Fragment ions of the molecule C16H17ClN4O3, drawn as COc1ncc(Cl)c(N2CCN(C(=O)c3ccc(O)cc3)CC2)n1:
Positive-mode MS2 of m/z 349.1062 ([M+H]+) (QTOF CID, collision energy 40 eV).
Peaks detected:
71.0612 2; 93.0341 8 "C6H5O+"; 121.0290 100 "C7H5O2+"; 159.0328 4; 160.0280 8 "C5H7ClN3O+"; 172.0278 4 "C6H7ClN3O+"; 186.0437 34 "C7H9ClN3O+"; 190.0871 56 "C11H12NO2+"; 229.0860 34
Collision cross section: 178.8
